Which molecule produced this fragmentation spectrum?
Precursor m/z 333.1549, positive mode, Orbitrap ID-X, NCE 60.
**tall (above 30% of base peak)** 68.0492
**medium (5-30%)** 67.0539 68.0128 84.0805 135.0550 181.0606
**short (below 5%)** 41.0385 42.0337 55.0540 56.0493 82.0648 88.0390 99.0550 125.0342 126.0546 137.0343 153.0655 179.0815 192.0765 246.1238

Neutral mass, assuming [M+H]+: 333.1549 - 1.0073 = 332.1476 Da.
5 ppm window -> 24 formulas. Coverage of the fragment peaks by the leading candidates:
C11H21ClN8O2 +0.1 ppm, 97%
C10H21N8O3P +0.6 ppm, 100%
C16H20N4O4 -2.5 ppm, 100%
Candidate C16H20N4O4 preferred (-2.5 ppm, RDBE 9); candidates such as C10H21N8O3P achieve the same coverage only with more heteroatom kinds.
Annotated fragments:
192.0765 C9H10N3O2+, loss of C7H11NO2
181.0606 C8H9N2O3+, loss of C8H12N2O
135.0550 C7H7N2O+, loss of C9H14N2O3
84.0805 C5H10N+, loss of C11H11N3O4; tetrahydropyridinium (piperidine type)
68.0492 C4H6N+, loss of C12H15N3O4
68.0128 C3H2NO+, loss of C13H19N3O3
67.0539 C5H7+, loss of C11H14N4O4
The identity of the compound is O=C(c1cc(=O)[nH]c(C2CC2)n1)N1CCC(N2CCOC2=O)CC1, formula C16H20N4O4.
